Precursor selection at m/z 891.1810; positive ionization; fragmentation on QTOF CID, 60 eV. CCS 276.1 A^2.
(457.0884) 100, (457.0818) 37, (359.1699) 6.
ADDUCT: [2M+Na]+
FORMULA: C19H23BrN4O3
PRECURSOR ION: C38H46Br2N8NaO6+
